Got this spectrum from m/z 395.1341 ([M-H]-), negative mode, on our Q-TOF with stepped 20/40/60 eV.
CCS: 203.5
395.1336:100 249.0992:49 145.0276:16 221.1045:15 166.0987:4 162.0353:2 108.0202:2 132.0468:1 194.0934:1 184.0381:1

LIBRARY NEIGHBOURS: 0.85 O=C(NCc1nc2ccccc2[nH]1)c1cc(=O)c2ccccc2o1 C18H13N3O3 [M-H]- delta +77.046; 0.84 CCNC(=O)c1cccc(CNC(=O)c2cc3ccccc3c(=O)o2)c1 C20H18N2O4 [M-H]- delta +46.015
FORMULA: C18H19F3N4O3
FRAGMENTS: 249.0992 C11H13N4O3-, 221.1045 C10H13N4O2-, 166.0987 C8H12N3O-, 145.0276 C7H4F3-
SMILES: O=C(CNC(=O)c1ccccc1C(F)(F)F)Nc1cnn(CC2CCCO2)c1
